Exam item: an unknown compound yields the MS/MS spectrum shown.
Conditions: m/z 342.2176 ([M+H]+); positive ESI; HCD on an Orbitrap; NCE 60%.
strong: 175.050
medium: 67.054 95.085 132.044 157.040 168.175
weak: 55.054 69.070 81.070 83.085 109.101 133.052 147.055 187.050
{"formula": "C20H27N3O2", "smiles": "O=C1NCc2c(NC(=O)N3CCCC4(CCCCC4)CC3)cccc21"}
